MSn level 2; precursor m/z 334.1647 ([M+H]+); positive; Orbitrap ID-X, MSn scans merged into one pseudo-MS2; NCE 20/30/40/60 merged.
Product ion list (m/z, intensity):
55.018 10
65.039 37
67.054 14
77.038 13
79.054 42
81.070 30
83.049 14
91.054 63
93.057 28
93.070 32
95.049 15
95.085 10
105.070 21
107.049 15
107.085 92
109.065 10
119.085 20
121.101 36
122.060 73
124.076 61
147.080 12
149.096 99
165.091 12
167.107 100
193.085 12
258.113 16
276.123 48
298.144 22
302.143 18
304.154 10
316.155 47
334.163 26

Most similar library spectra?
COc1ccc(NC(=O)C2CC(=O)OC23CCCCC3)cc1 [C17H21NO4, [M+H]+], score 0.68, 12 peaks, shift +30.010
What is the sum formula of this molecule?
C18H23NO5
Major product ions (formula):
316.155 C18H22NO4+; 276.123 C15H18NO4+; 167.107 C10H15O2+; 149.096 C10H13O+; 124.076 C7H10NO+; 122.060 C7H8NO+; 107.085 C8H11+; 91.054 C7H7+
RDB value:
8
So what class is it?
Benzenoids > Benzene and substituted derivatives > Anilides
Connectivity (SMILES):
COc1ccc(NC(=O)C2CC(=O)OC23CCOC(C)(C)C3)cc1
